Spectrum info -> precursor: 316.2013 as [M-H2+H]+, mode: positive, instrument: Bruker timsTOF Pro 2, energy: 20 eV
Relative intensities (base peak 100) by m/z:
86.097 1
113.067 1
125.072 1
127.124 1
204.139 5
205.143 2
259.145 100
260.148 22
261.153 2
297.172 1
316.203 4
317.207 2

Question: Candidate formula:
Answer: C18H27N3O2
Question: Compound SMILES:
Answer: CCN1CC(C)C(NC(=O)NCC2Cc3ccccc3CO2)C1
Question: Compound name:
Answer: 1-{[(3S)-3,4-dihydro-1H-2-benzopyran-3-yl]methyl}-3-(1-ethyl-4-methylpyrrolidin-3-yl)urea
